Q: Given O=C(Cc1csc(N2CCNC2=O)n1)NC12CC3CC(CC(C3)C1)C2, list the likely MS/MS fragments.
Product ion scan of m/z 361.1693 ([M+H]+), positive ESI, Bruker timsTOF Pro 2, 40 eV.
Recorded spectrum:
**ABUNDANT** 135.117 [C10H15+]
**LESS ABUNDANT** 93.070 [C7H9+], 107.086 [C8H11+]
**LOW ABUNDANCE** 79.055 [C6H7+], 316.148 [C17H22N3OS+]
Collision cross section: 193.8
